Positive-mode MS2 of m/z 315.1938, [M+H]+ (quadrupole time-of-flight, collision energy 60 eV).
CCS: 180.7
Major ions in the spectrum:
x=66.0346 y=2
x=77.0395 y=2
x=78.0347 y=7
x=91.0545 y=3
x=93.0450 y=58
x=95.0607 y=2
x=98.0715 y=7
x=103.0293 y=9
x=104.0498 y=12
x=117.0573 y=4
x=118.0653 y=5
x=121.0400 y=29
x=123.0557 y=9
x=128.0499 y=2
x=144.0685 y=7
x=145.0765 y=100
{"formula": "C16H22N6O", "smiles": "Cc1nc(C)n(C2CN(C(=O)c3cccnc3NC(C)C)C2)n1"}
